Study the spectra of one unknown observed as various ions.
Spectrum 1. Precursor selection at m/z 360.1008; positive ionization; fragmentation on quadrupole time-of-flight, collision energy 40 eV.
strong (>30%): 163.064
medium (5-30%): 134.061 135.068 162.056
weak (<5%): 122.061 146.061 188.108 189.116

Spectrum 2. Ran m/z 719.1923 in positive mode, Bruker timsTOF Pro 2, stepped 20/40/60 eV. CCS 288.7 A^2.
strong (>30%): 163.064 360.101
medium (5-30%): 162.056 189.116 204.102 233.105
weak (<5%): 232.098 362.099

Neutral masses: 359.0935 from 360.1008 as [M+H]+, 359.0925 from 719.1923 as [2M+H]+.
FORMULA	C19H18ClNO4
FRAGMENTS	from the [2M+H]+ precursor, 360.101 C19H19ClNO4+, 232.098 C13H14NO3+, 204.102 C12H14NO2+, 162.056 C9H8NO2+
SMILES	CC(C)(Oc1ccc(Cl)cc1)C(=O)Oc1ccc2c(c1)CCC(=O)N2
